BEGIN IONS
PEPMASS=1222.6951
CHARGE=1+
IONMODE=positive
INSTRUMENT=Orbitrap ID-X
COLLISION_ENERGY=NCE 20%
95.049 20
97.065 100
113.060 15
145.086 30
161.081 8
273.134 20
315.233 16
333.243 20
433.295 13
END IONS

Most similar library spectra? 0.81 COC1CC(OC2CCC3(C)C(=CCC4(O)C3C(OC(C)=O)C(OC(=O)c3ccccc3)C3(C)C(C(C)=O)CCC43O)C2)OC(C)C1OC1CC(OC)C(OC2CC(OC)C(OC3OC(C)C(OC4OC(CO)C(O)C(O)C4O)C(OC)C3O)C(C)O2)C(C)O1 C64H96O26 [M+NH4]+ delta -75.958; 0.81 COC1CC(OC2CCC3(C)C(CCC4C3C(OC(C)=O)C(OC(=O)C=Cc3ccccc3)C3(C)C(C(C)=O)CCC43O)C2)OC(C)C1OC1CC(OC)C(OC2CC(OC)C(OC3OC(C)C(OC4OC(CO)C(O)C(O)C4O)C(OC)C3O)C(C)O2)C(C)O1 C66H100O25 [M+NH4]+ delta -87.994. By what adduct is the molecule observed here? [M+NH4]+. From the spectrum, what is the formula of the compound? C60H100O24. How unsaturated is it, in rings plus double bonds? 11. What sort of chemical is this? Steroidal glycosides. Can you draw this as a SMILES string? CC=C(C)C(=O)OC(C)C1CCC2(O)C3CCC4CC(OC5CC(OC)C(OC6CC(OC)C(OC7CC(OC)C(OC8OC(C)C(OC9OC(CO)C(O)C(O)C9O)C(OC)C8O)C(C)O7)C(C)O6)C(C)O5)CCC4(C)C3C(O)C(O)C12C.
